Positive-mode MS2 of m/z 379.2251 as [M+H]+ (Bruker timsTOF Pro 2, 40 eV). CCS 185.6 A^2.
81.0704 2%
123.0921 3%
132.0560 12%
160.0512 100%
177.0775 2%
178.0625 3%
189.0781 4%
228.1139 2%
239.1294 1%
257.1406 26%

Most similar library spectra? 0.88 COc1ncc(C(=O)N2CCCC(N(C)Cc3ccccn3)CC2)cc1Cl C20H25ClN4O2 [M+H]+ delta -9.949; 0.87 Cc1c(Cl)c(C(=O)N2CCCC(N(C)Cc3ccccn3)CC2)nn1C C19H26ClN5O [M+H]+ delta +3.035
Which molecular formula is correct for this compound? C21H26N6O
Q: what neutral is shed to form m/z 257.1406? C7H10N2
Please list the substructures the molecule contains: amide; tertiary amine; pyridine; imidazole
Structure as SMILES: CN(Cc1ccccn1)C1CCCN(C(=O)c2ccnc3c2ncn3C)CC1
